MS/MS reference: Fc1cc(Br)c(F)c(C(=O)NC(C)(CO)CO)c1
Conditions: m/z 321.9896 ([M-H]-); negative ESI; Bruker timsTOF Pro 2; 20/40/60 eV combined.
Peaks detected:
78.9193		1000
100.0409		692
130.0515		138
190.9313		335
271.9724		708
321.9892		513
CCS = 158.5
